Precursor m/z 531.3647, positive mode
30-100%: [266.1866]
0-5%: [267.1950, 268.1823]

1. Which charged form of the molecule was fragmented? [2M+H]+
2. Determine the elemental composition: C14H23N3O2
3. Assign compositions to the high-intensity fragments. 266.1866 C14H24N3O2+
4. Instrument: Bruker timsTOF Pro 2
5. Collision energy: 20 eV
6. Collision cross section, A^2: 234.9
